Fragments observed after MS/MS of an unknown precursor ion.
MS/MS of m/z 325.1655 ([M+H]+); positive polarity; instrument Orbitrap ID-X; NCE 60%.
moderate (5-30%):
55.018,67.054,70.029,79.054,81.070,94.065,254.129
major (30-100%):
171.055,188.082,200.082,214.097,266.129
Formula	C18H20N4O2
Smiles	O=C1CC2(CCCN(c3nccc(Oc4ccccc4)n3)C2)CN1
Name	7-(4-phenoxypyrimidin-2-yl)-2,7-diazaspiro[4.5]decan-3-one
